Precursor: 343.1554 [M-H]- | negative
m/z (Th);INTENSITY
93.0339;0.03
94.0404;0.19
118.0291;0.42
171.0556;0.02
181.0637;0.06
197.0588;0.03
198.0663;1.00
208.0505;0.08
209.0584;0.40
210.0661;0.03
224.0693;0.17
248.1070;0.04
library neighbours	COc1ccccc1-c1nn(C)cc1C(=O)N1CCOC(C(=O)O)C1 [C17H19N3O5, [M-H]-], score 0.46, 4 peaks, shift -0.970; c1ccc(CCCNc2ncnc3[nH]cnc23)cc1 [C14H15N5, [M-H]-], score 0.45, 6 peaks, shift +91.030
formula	C21H20N4O
rdbe	14
name	2-{3-[(2-ethyl-6-methylphenyl)amino]imidazo[1,2-a]pyrazin-2-yl}phenol
smiles	CCc1cccc(C)c1Nc1c(-c2ccccc2O)nc2cnccn12
instrument	Orbitrap ID-X
collision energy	60% (normalized)
